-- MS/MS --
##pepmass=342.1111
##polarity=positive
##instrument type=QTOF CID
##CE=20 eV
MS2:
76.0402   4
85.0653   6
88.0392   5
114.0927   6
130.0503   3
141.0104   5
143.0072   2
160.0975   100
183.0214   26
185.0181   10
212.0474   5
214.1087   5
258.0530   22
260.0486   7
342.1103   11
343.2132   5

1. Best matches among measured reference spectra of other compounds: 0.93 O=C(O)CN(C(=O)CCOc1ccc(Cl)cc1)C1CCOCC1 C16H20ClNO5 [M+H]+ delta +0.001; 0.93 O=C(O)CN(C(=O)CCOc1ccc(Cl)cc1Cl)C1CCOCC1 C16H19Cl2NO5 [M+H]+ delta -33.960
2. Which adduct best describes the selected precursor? [M+H]+
3. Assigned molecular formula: C16H20ClNO5
4. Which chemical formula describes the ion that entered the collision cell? C16H21ClNO5+
5. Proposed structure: O=C(O)CN(C(=O)CCOc1ccccc1Cl)C1CCOCC1
